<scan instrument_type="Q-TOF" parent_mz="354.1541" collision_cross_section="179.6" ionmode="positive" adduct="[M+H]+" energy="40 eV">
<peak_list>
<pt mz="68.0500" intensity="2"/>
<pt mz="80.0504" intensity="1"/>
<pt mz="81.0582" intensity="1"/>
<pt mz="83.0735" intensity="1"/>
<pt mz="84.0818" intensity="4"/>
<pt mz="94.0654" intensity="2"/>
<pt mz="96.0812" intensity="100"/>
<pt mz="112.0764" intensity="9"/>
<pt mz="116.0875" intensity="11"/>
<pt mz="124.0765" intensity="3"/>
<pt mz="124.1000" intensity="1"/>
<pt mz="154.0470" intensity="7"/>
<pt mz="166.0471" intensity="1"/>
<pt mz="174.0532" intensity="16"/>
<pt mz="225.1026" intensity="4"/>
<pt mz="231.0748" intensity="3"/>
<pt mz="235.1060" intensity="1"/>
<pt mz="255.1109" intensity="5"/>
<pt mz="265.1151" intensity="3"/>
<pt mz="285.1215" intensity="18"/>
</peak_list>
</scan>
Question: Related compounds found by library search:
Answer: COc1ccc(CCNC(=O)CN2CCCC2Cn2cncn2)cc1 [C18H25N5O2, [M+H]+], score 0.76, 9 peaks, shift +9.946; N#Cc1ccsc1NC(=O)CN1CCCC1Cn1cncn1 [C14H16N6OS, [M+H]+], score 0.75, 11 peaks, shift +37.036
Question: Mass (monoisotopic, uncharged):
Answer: 353.1463
Question: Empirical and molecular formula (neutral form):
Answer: C16H18F3N5O
Question: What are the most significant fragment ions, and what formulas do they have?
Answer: 285.1215 C14H16F3N2O+, 174.0532 C8H7F3N+, 96.0812 C6H10N+
Question: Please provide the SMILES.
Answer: O=C(CN1CCCC(n2ccnn2)C1)Nc1ccccc1C(F)(F)F
